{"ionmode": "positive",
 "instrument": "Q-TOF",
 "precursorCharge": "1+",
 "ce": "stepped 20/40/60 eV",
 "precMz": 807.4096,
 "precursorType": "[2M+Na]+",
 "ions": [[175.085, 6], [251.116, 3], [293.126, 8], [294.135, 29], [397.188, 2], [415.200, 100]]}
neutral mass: 392.2100
formula: C24H28N2O3
precursor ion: C48H56N4NaO6+
smiles: CCc1ccccc1OC(C(=O)N1CCCC2(CNC(=O)C2)C1)c1ccccc1
name: 7-[2-(2-ethylphenoxy)-2-phenylacetyl]-2,7-diazaspiro[4.5]decan-3-one
